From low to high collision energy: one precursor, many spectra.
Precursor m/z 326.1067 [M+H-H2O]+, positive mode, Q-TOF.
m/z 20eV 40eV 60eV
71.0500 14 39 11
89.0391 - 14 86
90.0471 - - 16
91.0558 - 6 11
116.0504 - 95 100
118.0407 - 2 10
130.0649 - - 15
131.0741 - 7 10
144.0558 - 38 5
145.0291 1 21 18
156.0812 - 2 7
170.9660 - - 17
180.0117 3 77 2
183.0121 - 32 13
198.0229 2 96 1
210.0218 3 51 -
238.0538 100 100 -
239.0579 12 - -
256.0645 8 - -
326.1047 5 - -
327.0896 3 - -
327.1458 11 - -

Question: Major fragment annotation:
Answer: 238.0538 C11H12NO3S+; 210.0218 C9H8NO3S+; 198.0229 C8H8NO3S+; 183.0121 C8H7O3S+; 180.0117 C8H6NO2S+; 118.0407 C8H6O+; 91.0558 C7H7+; 90.0471 C7H6+
Question: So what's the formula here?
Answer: C15H21NO6S
Question: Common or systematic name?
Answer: 2-methyl-6-{[1-(oxolan-3-yloxy)propan-2-yl]sulfamoyl}benzoic acid
Question: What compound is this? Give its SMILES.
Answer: Cc1cccc(S(=O)(=O)NC(C)COC2CCOC2)c1C(=O)O
